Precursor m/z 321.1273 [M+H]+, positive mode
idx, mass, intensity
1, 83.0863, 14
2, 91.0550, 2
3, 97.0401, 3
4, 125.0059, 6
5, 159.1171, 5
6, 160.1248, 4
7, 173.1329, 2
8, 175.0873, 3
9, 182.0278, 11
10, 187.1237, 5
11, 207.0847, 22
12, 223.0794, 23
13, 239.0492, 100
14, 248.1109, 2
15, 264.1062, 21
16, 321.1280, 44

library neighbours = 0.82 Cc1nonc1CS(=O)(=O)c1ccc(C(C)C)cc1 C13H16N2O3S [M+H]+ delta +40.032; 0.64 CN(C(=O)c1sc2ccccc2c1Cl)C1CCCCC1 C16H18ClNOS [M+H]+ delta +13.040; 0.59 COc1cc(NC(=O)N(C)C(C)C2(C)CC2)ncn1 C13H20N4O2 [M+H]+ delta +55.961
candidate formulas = C16H20N2O3S (+1.7 ppm), C17H21O4P (+7.1 ppm), C16H17FN2O4 (+8.7 ppm), C11H18F2N6OS (-9.6 ppm); 55 CHNOPSFCl formulas within 10 ppm
formula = C16H20N2O3S
precursor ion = C16H21N2O3S+
smiles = Cc1nonc1CS(=O)(=O)c1ccc(C2CCCCC2)cc1
instrument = Bruker timsTOF Pro 2
collision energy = 20 eV
ccs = 181.2
